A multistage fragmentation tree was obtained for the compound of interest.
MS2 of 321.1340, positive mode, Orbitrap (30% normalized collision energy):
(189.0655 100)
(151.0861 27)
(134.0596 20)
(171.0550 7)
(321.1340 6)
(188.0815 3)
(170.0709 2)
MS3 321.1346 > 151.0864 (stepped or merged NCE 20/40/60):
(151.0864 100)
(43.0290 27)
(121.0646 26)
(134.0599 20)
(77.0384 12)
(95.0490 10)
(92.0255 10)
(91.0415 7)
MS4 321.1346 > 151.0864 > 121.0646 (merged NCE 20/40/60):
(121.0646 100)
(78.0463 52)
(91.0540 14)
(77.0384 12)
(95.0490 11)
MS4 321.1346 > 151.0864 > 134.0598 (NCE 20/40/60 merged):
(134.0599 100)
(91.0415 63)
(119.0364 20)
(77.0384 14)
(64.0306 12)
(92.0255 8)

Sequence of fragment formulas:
C18H17N4O2+ -(C10H6N2O)-> C8H11N2O+ -(H2N2)-> C8H9O+
C18H17N4O2+ -(C10H6N2O)-> C8H11N2O+ -(H3N)-> C8H8NO+
What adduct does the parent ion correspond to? [M+H]+. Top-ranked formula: C18H16N4O2. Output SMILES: COc1ccc(C=NNC(=O)c2cc(-c3ccccc3)n[nH]2)cc1.
